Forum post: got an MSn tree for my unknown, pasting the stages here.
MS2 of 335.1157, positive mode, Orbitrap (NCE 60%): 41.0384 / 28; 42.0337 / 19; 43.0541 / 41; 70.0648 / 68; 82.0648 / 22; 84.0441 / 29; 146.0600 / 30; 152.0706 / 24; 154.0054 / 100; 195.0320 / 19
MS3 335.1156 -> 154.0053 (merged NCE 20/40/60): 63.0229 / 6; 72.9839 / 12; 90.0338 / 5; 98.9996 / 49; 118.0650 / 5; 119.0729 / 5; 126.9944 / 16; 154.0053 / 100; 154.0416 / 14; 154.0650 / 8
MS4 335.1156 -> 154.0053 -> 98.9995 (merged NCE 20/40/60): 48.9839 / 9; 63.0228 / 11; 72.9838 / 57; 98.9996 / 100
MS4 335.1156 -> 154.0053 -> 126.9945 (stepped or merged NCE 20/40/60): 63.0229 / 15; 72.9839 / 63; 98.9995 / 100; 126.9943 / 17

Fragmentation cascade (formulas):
C17H20ClN2O3+ -(C10H15NO2)-> C7H5ClNO+ -(C2HNO)-> C5H4Cl+
C17H20ClN2O3+ -(C10H15NO2)-> C7H5ClNO+ -(CHN)-> C6H4ClO+
Give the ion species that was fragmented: [M+H]+
Elemental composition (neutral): C17H19ClN2O3
Write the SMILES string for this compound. Cc1nc(C(C)C)oc1C(=O)N1CC(C)Oc2c(Cl)cccc21
What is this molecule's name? 8-chloro-2-methyl-4-[4-methyl-2-(propan-2-yl)-1,3-oxazole-5-carbonyl]-3,4-dihydro-2H-1,4-benzoxazine
